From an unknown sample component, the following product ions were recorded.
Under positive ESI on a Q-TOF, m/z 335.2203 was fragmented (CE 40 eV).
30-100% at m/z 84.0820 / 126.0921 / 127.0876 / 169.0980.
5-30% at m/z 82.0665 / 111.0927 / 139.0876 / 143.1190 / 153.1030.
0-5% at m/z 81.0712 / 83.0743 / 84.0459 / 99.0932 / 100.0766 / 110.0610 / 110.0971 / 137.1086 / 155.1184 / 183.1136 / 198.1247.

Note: [M+H]+ assumed; M = 335.2203 - 1.0073 = 334.2130 Da.
Taking C16H26N6O2 from the 19 candidates at 10 ppm (+3.9 ppm error, RDBE 7).
Fragments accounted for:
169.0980 C8H13N2O2+, loss of C8H14N4
153.1030 C8H13N2O+, loss of C8H14N4O
143.1190 C7H15N2O+, loss of C9H12N4O
139.0876 C7H11N2O+, loss of C9H16N4O
127.0876 C6H11N2O+, loss of C10H16N4O
126.0921 C7H12NO+, loss of C9H15N5O
84.0820 C5H10N+, loss of C11H17N5O2; tetrahydropyridinium (piperidine type)
Fragment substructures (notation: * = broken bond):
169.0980 *C(=O)N1CCCC(NC(C)=O)C1
143.1190 *N1CCCC(NC(C)=O)C1
139.0876 *N1CCCC(NC(C)=O)C1
84.0820 *C1CCCN(*)C1
Result: N-{1-[2-(5-cyclohexyl-1H-1,2,3,4-tetrazol-1-yl)acetyl]piperidin-3-yl}acetamide | C16H26N6O2 | CC(=O)NC1CCCN(C(=O)Cn2nnnc2C2CCCCC2)C1
